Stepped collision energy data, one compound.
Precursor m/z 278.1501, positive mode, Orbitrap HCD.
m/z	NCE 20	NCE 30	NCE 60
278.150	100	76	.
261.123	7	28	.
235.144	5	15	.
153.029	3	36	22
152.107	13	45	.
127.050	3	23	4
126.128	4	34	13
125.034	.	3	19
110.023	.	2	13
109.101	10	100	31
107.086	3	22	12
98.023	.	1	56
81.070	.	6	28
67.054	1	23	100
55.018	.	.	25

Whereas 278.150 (C14H20N3O3+) is the most intense fragment under gentle conditions, 67.054 (C5H7+) prevails under harsh ones.
{"adduct": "[M+H]+", "formula": "C14H19N3O3", "smiles": "CC1(C)CC2CN(C(=O)Cc3cc(=O)[nH]c(=O)[nH]3)CC21"}
